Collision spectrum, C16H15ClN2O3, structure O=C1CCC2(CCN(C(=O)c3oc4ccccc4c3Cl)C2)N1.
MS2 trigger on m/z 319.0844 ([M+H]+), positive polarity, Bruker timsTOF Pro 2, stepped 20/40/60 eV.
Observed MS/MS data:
**Big peaks (over 30%)** 123.000,178.990,319.084
**Small peaks (up to 5%)** 260.048
